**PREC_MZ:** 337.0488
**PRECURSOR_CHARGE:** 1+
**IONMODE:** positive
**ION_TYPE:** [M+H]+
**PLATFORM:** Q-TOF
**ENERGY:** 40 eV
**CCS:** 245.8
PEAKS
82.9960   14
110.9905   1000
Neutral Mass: 336.0402
Candidate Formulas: C11H10F2N2O8 (+3.0 ppm), C15H13FN2O2S2 (+3.8 ppm), C16H13ClO6 (+4.3 ppm), C8H16ClF2N4O2PS (+8.1 ppm); 122 CHNOPSFCl formulas within 10 ppm
Formula: C15H13FN2O2S2
Smiles: s1ccc(C(=O)N2CSCC2C(=O)Nc2ccccc2F)c1
